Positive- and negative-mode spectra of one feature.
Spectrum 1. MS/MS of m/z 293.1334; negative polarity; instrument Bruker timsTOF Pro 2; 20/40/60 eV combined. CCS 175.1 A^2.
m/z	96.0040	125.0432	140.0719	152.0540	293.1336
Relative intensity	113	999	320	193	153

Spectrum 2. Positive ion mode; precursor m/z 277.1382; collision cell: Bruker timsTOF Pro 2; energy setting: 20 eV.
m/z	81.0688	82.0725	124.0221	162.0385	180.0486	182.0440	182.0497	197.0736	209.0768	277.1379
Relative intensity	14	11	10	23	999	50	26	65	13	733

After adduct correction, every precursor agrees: 294.1407 from 293.1334 as [M-H]-, 294.1415 from 277.1382 as [M+H-H2O]+.
Neutral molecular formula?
C15H22N2O2S
Label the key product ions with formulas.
from the [M+H-H2O]+ precursor, 197.0736 C9H13N2OS+; 180.0486 C9H10NOS+
SMILES:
O=C(NCC(O)C1CCC1)c1scnc1C1CCCC1
Name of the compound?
N-(2-cyclobutyl-2-hydroxyethyl)-4-cyclopentyl-1,3-thiazole-5-carboxamide
